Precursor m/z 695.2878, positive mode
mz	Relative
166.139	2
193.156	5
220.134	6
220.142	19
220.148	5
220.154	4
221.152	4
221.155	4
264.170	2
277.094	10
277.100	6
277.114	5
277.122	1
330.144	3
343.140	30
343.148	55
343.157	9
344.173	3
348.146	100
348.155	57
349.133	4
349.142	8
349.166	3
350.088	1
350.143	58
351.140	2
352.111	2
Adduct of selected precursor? [2M+H]+. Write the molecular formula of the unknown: C18H22ClN3O2. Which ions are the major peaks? 220.134 C13H18NO2+. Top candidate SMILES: c1ccc(Cl)c(OC(C)C(=O)N2CCCC(c3cc(C)[nH]n3)C2)c1. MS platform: Bruker timsTOF Pro 2. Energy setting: 40 eV. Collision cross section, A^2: 260.5.
